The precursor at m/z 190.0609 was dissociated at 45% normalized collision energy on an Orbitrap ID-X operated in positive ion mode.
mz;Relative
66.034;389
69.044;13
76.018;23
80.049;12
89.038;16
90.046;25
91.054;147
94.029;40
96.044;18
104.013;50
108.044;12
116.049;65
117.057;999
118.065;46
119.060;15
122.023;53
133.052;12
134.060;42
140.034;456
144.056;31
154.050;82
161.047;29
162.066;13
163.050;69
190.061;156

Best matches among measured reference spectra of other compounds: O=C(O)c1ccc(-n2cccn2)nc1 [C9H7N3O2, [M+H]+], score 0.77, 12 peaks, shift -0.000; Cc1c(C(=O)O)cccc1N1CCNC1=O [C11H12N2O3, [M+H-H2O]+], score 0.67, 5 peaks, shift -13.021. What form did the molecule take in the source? [M+H]+. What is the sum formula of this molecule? C9H7N3O2. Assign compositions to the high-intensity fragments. 144.056 C8H6N3+; 122.023 C6H4NO2+; 104.013 C6H2NO+; 94.029 C5H4NO+.
